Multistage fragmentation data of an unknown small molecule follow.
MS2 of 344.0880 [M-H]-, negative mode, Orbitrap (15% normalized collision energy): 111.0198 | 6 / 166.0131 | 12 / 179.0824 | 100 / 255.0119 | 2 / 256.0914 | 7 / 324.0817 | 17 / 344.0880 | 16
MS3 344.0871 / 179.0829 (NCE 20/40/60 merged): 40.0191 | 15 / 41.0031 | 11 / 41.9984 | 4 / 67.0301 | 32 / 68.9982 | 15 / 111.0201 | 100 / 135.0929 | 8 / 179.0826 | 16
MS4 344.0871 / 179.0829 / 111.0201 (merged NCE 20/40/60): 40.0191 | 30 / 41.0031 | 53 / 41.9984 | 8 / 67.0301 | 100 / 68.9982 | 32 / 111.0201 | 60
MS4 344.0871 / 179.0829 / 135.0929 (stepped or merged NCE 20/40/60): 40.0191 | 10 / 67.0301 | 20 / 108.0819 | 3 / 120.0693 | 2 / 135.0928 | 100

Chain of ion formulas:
C17H15FN3O2S-, minus C8H4FNS gives C9H11N2O2-, minus C5H8 gives C4H3N2O2-
C17H15FN3O2S-, minus C8H4FNS gives C9H11N2O2-, minus CO2 gives C8H11N2-
Formula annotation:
C17H16FN3O2S
Write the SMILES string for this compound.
N#Cc1ccc(F)c(CSc2nc(O)cc(=O)n2C2CCCC2)c1
